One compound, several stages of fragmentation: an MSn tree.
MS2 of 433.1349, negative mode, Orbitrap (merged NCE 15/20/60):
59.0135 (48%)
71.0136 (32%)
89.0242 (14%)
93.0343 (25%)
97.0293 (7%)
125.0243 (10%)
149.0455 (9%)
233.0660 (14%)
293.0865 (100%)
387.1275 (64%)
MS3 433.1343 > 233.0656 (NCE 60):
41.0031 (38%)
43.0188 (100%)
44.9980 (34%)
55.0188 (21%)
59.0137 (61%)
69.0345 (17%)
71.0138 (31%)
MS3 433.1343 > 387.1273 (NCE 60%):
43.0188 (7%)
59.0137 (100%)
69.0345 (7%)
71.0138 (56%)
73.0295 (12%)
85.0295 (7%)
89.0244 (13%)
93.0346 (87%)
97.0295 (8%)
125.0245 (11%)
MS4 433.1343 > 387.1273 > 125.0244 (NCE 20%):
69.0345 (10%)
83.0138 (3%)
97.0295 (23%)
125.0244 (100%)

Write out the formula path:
C18H25O12- -(C9H12O5)-> C9H13O7-
C18H25O12- -(CH2O2)-> C17H23O10- -(C11H18O7)-> C6H5O3-
{"adduct": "[M+HCOO]-", "formula": "C17H24O10", "smiles": "OCC1(O)COC(OCC2OC(Oc3ccccc3)C(O)C(O)C2O)C1O"}
